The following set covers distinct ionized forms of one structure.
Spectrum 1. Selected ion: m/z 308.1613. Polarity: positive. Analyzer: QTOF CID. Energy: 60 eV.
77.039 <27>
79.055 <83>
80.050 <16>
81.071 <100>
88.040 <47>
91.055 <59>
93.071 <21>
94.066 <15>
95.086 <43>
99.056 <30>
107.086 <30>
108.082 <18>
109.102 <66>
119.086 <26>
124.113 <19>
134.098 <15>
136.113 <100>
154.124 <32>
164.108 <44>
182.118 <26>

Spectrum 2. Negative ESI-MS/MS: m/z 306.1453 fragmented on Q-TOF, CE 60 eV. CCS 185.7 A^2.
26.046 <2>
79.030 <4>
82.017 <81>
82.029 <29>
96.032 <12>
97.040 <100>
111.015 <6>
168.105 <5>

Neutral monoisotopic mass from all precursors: 307.1540 from 308.1613 as [M+H]+, 307.1526 from 306.1453 as [M-H]-.
formula: C15H21N3O4
fragments: from the [M-H]- precursor, 168.105 C9H14NO2-; 97.040 C4H5N2O-; 82.029 C4H4NO-; 82.017 C3H2N2O-; 79.030 C4H3N2-
smiles: Cc1cc(NC(=O)CN2C(C(=O)O)CC3CCCCC32)no1
name: 1-{[(5-methyl-1,2-oxazol-3-yl)carbamoyl]methyl}-octahydro-1H-indole-2-carboxylic acid
